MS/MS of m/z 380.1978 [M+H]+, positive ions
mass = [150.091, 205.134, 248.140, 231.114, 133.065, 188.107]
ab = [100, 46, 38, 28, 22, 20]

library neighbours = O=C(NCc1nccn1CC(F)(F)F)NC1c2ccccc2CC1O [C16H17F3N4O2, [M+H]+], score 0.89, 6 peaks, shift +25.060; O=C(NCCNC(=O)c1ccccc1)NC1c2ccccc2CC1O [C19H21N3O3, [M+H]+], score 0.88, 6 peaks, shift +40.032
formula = C22H25N3O3
fragments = 248.140 C13H18N3O2+, 205.134 C12H17N2O+, 150.091 C9H12NO+
smiles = O=C(NCc1cccc(NC(=O)C2CCC2)c1)NC1c2ccccc2CC1O
instrument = Orbitrap ID-X
collision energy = NCE 15%
